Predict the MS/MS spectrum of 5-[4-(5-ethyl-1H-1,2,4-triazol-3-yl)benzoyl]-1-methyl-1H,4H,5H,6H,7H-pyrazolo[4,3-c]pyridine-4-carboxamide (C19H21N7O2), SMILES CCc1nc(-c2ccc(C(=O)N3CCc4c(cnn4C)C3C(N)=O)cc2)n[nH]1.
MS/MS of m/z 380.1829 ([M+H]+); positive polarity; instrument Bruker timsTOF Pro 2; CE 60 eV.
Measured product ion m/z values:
strong (>30%): 172.0873 200.0819
medium (5-30%): 117.0449 90.0334 157.0657 144.0576
weak (<5%): 145.0769 115.0545
Ion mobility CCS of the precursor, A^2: 204.2
